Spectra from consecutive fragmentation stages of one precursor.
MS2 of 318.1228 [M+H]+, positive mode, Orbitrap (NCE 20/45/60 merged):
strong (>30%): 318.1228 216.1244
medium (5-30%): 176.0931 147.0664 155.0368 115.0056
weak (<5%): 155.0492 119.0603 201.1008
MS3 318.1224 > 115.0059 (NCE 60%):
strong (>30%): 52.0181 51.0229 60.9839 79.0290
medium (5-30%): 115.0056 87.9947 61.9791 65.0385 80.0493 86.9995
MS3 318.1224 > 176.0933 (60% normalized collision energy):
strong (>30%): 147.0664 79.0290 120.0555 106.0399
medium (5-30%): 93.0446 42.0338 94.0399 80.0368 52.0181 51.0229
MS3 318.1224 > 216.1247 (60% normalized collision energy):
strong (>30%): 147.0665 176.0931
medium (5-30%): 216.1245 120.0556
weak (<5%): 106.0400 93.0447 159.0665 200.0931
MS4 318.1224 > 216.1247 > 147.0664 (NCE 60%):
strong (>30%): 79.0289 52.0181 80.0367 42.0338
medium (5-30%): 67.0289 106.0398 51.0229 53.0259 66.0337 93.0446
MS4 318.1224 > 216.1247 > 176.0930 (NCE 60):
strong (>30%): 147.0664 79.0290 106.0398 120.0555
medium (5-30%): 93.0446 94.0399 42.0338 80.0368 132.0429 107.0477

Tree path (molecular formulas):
C14H17ClN7+ -(C10H13N5)-> C4H4ClN2+
C14H17ClN7+ -(C6H7ClN2)-> C8H10N5+
C14H17ClN7+ -(C3H3ClN2)-> C11H14N5+ -(C4H7N)-> C7H7N4+
C14H17ClN7+ -(C3H3ClN2)-> C11H14N5+ -(C3H4)-> C8H10N5+
Q: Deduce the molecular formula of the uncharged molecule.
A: C14H16ClN7
Q: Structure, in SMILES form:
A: Cc1nc(N2CC(Cn3cc(Cl)cn3)C2)c2cnn(C)c2n1
